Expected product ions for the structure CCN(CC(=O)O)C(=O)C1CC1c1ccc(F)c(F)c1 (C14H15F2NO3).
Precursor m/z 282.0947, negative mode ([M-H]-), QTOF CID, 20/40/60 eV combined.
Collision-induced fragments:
big peaks [over 30%]: 282.0954, 238.1052, 181.0471, 179.0317, 153.0520, 113.0211. mid-size peaks [5 to 30%]: 236.0886, 210.1107, 210.0747, 167.0675, 166.0232, 165.0528, 151.0367, 127.0362, 124.0768, 93.0151, 73.0090. small peaks [up to 5%]: 181.0838, 141.0340, 133.0454.
Ion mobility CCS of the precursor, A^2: 162.8
